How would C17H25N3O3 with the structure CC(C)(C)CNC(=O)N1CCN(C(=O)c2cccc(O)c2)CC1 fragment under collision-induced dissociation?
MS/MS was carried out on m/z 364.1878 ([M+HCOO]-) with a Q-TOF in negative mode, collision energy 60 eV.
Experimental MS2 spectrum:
# Product m/z, Height
92.0265, 11
93.0347, 38
118.0297, 3
136.0406, 12
146.0256, 3
148.0404, 42
150.0557, 8
162.0559, 24
177.1034, 6
179.0818, 2
203.0826, 21
205.0983, 100
